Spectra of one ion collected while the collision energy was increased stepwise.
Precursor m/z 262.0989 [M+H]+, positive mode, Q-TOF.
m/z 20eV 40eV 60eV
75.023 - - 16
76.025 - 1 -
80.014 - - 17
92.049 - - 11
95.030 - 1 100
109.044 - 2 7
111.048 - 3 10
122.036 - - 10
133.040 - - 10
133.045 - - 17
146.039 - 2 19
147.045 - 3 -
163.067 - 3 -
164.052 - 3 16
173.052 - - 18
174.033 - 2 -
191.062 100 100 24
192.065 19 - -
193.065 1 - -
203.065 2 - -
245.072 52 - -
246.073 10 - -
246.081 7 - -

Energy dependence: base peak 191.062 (C10H8FN2O+) at low CE -> 95.030 (C6H4F+) at high CE.
{"fragments": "245.072 C13H10FN2O2+, 191.062 C10H8FN2O+, 173.052 C10H6FN2+, 133.040 C7H5N2O+, 95.030 C6H4F+, 75.023 C6H3+", "formula": "C13H12FN3O2", "smiles": "NC(=O)CCn1nc(-c2ccc(F)cc2)ccc1=O"}
